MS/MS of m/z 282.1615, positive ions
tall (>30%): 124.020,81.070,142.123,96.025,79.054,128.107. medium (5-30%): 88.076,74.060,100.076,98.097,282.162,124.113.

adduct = [M+H]+
candidate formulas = C14H20FN3O2 (+1.0 ppm), C12H25FNO3P (-4.9 ppm), C7H17F2N9O (+6.4 ppm), C14H23N3OS (-7.0 ppm), C9H23N5O3S (+7.3 ppm); 13 CHNOPSFCl formulas within 10 ppm
formula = C14H20FN3O2
fragments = 142.123 C8H16NO+, 124.020 C6H3FNO+, 96.025 C5H3FN+, 81.070 C6H9+, 79.054 C6H7+
name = 5-fluoro-N-{[1-(2-hydroxyethyl)piperidin-2-yl]methyl}pyridine-3-carboxamide
smiles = O=C(NCC1CCCCN1CCO)c1cncc(F)c1
instrument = Bruker timsTOF Pro 2
collision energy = 40 eV
ccs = 166.1
